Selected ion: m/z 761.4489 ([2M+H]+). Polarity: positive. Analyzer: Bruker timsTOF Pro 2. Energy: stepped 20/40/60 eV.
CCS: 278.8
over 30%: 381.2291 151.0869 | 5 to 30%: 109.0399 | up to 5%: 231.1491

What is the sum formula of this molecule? C22H28N4O2. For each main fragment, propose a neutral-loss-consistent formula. 381.2291 C22H29N4O2+, 151.0869 C8H11N2O+, 109.0399 C5H5N2O+. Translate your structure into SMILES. COc1ccc2[nH]cc(C3CCN(C(=O)c4cnn(C(C)C)c4C)CC3)c2c1. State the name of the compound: 5-methoxy-3-{1-[5-methyl-1-(propan-2-yl)-1H-pyrazole-4-carbonyl]piperidin-4-yl}-1H-indole.
